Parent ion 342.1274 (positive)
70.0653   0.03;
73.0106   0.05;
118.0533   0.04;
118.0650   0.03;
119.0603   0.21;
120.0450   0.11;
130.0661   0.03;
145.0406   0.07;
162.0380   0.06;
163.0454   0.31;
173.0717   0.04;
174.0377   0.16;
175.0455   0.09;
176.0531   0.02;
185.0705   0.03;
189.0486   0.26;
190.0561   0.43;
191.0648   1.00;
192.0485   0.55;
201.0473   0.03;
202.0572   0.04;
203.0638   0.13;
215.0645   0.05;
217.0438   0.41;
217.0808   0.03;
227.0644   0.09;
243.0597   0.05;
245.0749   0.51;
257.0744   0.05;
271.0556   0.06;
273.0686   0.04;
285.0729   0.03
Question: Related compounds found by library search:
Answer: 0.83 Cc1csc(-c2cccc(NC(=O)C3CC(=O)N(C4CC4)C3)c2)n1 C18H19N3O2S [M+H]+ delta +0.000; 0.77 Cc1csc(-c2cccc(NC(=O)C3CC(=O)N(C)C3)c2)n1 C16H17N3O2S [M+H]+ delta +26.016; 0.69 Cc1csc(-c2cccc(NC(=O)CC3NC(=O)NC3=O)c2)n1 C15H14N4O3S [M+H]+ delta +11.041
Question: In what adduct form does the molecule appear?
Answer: [M+H]+
Question: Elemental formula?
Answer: C18H19N3O2S
Question: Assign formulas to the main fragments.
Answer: 245.0749 C13H13N2OS+; 217.0438 C11H9N2OS+; 191.0648 C10H11N2S+; 190.0561 C10H10N2S+; 189.0486 C10H9N2S+
Question: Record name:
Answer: 1-cyclopropyl-N-[4-(4-methyl-1,3-thiazol-2-yl)phenyl]-5-oxopyrrolidine-3-carboxamide
Question: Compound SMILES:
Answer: Cc1csc(-c2ccc(NC(=O)C3CC(=O)N(C4CC4)C3)cc2)n1
Question: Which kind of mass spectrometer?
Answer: Bruker timsTOF Pro 2
Question: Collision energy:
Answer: 60 eV
Question: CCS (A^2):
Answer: 190.6
